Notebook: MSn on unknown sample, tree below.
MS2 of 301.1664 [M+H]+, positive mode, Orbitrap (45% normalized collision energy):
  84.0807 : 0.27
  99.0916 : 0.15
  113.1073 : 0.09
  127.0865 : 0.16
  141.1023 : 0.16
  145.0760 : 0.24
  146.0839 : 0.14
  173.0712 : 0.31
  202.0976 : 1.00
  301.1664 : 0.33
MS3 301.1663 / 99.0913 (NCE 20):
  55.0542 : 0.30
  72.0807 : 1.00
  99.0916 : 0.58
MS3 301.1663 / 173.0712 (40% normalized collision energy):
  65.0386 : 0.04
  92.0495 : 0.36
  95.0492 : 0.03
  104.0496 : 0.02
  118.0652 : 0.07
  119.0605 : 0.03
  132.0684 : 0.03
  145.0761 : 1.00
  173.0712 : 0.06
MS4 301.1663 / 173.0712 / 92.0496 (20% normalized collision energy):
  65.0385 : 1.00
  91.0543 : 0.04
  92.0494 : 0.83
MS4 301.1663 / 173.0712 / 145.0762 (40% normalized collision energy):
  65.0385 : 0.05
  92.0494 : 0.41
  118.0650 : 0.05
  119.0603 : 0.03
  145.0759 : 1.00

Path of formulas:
C16H21N4O2+, minus C11H10N2O2 gives C5H11N2+
C16H21N4O2+, minus C6H12N2O gives C10H9N2O+, minus C4H3NO gives C6H6N+
C16H21N4O2+, minus C6H12N2O gives C10H9N2O+, minus CO gives C9H9N2+
Question: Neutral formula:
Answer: C16H20N4O2
Question: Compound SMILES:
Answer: Cc1nc2ccccc2n1CC(=O)N1CC(=O)NCC1(C)C
